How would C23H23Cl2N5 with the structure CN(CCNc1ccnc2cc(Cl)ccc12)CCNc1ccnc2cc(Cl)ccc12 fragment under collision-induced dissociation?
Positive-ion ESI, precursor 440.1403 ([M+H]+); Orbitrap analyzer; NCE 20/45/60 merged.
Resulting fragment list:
strong (>30%): 205.0530
medium (5-30%): 262.1113 177.0341 58.0649 440.1415 164.0262 169.0759 170.0833
